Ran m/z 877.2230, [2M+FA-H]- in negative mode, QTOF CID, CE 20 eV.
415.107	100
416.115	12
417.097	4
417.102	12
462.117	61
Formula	C21H21ClN2O5
Fragments	415.107 C21H20ClN2O5-
